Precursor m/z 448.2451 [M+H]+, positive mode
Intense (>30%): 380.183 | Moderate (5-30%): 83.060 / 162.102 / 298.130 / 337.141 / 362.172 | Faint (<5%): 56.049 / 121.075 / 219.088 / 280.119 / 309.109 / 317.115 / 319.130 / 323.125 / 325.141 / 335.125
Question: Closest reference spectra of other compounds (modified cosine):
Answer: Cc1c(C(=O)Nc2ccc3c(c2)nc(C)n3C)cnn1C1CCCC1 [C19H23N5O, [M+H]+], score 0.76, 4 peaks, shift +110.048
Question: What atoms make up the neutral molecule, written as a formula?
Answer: C24H29N7O2
Question: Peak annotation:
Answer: 380.183 C19H22N7O2+; 362.172 C19H20N7O+; 337.141 C17H17N6O2+; 323.125 C16H15N6O2+; 319.130 C17H15N6O+; 162.102 C9H12N3+; 83.060 C4H7N2+
Question: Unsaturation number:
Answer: 14
Question: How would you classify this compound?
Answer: Organoheterocyclic compounds > Diazinanes > Piperazines
Question: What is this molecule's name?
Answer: Palbociclib
Question: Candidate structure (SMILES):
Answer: CC(=O)c1c(C)c2cnc(Nc3ccc(N4CCNCC4)cn3)nc2n(C2CCCC2)c1=O
Question: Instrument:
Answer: Orbitrap ID-X
Question: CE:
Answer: 45% (normalized)
